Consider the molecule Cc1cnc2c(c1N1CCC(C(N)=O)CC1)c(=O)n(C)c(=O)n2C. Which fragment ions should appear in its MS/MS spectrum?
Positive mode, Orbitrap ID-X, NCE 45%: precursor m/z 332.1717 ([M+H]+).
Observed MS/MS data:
67.0541 17 C5H7+
69.0697 5 C5H9+
82.0649 18 C5H8N+
95.0489 46 C6H7O+
112.0755 9 C6H10NO+
149.0707 20
206.0923 47 C10H12N3O2+
220.0953 7 C10H12N4O2+
221.1032 30 C10H13N4O2+
233.1032 74 C11H13N4O2+
259.1188 6 C13H15N4O2+
285.1347 26 C15H17N4O2+
287.1504 13 C15H19N4O2+
297.1345 100 C16H17N4O2+
315.1450 82 C16H19N4O3+
332.1714 42 C16H22N5O3+
